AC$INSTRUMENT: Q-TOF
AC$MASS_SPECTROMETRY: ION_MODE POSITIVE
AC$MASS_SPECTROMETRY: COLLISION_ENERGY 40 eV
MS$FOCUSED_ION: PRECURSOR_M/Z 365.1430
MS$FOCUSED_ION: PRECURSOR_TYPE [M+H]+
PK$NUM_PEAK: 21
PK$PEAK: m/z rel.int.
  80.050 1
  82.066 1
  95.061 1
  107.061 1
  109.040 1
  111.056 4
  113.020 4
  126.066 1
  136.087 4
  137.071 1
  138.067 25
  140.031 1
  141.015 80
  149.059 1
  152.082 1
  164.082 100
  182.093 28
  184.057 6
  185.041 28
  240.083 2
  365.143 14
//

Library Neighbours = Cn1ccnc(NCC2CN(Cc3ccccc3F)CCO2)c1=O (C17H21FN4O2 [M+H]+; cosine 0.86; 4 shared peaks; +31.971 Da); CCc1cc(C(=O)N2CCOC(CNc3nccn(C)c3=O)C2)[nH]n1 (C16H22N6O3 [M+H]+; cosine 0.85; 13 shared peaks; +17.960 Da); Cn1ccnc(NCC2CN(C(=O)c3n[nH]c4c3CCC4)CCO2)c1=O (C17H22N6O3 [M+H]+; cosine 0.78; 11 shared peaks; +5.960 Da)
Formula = C17H18F2N4O3
Fragments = 185.041 C9H7F2O2+; 184.057 C9H8F2NO+; 182.093 C8H12N3O2+; 164.082 C8H10N3O+; 141.015 C7H3F2O+; 136.087 C7H10N3+; 113.020 C6H3F2+; 111.056 C5H7N2O+
Smiles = Cn1ccnc(NCC2CN(C(=O)c3cccc(F)c3F)CCO2)c1=O
